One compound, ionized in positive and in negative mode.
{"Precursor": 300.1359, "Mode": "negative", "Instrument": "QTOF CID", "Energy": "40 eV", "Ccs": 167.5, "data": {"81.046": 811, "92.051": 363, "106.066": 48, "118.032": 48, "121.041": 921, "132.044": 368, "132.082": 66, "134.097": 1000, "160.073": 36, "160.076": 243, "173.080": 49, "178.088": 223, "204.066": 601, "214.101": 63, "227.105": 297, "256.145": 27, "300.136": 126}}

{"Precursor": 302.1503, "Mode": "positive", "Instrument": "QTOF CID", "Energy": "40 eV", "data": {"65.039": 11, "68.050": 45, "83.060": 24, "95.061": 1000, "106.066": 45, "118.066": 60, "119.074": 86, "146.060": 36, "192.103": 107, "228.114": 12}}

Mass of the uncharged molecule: 301.1432 from 300.1359 as [M-H]-, 301.1430 from 302.1503 as [M+H]+.
FORMULA	C16H19N3O3
FRAGMENTS	from the [M-H]- precursor, 204.066 C11H10NO3-, 134.097 C9H12N-, 132.044 C8H6NO-, 121.041 C6H5N2O-, 81.046 C4H5N2-
SMILES	Cc1cnn(CC(=O)Nc2ccc(CC(C)C(=O)O)cc2)c1
NAME	2-methyl-3-{4-[2-(4-methyl-1H-pyrazol-1-yl)acetamido]phenyl}propanoic acid
